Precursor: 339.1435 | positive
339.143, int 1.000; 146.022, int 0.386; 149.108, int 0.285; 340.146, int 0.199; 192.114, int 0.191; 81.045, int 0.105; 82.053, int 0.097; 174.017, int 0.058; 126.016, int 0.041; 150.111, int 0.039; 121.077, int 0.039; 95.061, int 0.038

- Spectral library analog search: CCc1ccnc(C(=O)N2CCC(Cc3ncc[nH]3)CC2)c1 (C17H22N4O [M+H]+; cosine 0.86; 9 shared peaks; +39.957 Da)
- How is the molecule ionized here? [M+H]+
- Give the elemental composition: C16H17F3N4O
- Key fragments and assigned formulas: 192.114 C10H14N3O+, 174.017 C7H3F3NO+, 146.022 C6H3F3N+, 82.053 C4H6N2+, 81.045 C4H5N2+
- Anyone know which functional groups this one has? amide; pyridine; piperidine; imidazole; trifluoromethyl
- Name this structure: 2-{4-[(1H-imidazol-2-yl)methyl]piperidine-1-carbonyl}-3-(trifluoromethyl)pyridine
- In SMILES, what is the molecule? FC(F)(F)c1cccnc1C(=O)N1CCC(Cc2ncc[nH]2)CC1
- Which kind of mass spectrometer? Bruker timsTOF Pro 2
- Collision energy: 20/40/60 eV combined
- CCS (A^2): 169.2
